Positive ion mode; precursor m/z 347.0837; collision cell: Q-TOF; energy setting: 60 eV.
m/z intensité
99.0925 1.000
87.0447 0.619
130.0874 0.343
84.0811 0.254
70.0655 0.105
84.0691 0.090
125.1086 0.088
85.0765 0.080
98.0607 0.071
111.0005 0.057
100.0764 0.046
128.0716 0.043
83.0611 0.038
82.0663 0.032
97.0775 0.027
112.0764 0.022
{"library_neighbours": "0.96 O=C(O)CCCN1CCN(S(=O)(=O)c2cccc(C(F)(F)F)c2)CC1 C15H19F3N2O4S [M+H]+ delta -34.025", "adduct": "[M+H]+", "candidate_formulas": "C14H19ClN2O4S (+2.9 ppm), C13H19N2O5PS (+3.5 ppm), C11H16FN6O2PS (-3.7 ppm), C9H19FN4O5S2 (-4.8 ppm); 115 CHNOPSFCl formulas within 10 ppm", "formula": "C14H19ClN2O4S", "smiles": "C1CN(S(=O)(=O)c2ccc(Cl)cc2)CCN1CCCC(=O)O"}
